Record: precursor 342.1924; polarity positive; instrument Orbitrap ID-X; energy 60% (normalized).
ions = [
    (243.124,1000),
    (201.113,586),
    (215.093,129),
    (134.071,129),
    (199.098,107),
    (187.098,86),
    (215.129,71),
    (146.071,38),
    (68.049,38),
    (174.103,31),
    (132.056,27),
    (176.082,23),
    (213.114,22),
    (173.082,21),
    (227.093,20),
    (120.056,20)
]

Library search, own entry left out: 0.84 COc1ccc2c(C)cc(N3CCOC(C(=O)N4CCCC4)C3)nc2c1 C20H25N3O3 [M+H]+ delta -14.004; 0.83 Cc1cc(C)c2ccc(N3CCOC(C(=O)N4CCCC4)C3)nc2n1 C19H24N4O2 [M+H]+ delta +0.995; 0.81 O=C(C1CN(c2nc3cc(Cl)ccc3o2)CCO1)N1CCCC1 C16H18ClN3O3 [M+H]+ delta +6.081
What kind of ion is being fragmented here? [M+H]+
Candidate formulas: C18H23N5O2 (-0.2 ppm), C9H25FN9O2P (-0.5 ppm), C15H27ClF3N3 (+1.7 ppm), C10H27N7O4S (+1.8 ppm), C13H26F3N5S (-2.9 ppm); 16 CHNOPSFCl formulas within 5 ppm
Predicted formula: C18H23N5O2
Which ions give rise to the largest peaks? 243.124 C13H15N4O+; 215.093 C11H11N4O+; 201.113 C11H13N4+; 199.098 C11H11N4+; 187.098 C10H11N4+
State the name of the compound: 4-{2-cyclopropylpyrazolo[1,5-a]pyrazin-4-yl}-2-(pyrrolidine-1-carbonyl)morpholine
What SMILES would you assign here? O=C(C1CN(c2nccn3nc(C4CC4)cc23)CCO1)N1CCCC1
